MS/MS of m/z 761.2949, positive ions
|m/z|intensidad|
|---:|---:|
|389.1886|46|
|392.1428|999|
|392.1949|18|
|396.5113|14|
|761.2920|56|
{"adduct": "[2M+Na]+", "formula": "C17H24FN3O3S", "precursor_ion": "C34H48F2N6NaO6S2+", "instrument": "Bruker timsTOF Pro 2", "collision_energy": "20 eV", "ccs": "255.7"}
